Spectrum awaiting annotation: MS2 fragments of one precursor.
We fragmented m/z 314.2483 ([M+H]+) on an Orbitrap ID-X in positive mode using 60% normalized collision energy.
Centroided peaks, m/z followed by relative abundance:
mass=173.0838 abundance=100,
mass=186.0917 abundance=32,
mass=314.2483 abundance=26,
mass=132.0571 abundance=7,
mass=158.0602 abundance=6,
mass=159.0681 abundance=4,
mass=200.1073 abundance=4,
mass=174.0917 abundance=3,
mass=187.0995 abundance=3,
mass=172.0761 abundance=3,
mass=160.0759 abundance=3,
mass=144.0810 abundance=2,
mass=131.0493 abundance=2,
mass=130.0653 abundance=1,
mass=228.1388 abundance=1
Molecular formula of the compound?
C21H31NO
Assigned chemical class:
Organoheterocyclic compounds > Quinolines and derivatives > Quinolones and derivatives
Identity:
1-Methyl-2-undecylquinolin-4(1H)-one
Structure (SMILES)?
C(C)CCCCCCCCCc1cc(=O)c2ccccc2n1C
